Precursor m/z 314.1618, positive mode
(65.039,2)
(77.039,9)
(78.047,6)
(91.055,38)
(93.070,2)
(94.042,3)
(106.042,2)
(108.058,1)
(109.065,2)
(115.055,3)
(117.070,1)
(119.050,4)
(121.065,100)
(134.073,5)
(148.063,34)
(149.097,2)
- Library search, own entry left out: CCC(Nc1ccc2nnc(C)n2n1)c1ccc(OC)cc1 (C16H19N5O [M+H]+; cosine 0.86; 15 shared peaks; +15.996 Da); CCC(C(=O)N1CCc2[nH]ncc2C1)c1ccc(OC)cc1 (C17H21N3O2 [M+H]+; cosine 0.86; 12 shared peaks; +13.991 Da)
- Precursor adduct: [M+H]+
- Mass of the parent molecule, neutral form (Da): 313.1539
- MolecularFormula: C16H19N5O2
- Output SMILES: CCC(Nc1ccc2nnc(CO)n2n1)c1ccc(OC)cc1
- Instrument: Bruker timsTOF Pro 2
- Energy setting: 60 eV
- Collision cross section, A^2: 177.5
